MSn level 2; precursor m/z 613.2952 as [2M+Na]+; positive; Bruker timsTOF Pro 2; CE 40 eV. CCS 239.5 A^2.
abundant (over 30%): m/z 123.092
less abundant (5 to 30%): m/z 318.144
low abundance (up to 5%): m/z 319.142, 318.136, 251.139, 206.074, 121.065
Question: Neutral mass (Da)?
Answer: 295.1532
Question: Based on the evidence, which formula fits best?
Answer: C14H21N3O4
Question: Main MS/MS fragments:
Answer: 123.092 C7H11N2+
Question: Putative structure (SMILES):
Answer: COCC1(C(N)=O)CCCN1C(=O)c1cc(C(C)C)no1
